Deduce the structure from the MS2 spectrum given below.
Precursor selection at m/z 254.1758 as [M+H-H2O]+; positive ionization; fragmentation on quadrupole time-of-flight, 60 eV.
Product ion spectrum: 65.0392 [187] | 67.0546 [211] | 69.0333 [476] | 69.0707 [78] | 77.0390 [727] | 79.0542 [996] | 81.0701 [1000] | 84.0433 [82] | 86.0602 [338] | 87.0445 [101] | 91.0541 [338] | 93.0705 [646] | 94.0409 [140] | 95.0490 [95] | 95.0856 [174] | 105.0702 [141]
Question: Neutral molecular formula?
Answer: C14H25NO4
Question: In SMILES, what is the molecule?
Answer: C1(OCC(=O)NC(C(=O)O)C(C)CC)CCCCC1
